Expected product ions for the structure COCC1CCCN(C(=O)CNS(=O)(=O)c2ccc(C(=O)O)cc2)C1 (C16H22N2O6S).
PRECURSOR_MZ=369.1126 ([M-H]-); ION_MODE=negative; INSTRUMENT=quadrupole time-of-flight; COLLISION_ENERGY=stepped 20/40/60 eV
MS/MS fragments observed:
369.1127 100 C16H21N2O6S-
141.0014 74 C6H5O2S-
325.1225 46 C15H21N2O4S-
293.0968 32 C14H17N2O3S-
156.0123 19 C6H6NO2S-
77.0388 4 C6H5-
93.0337 2 C6H5O-
92.0499 2 C6H6N-
139.9940 2 C6H4O2S-
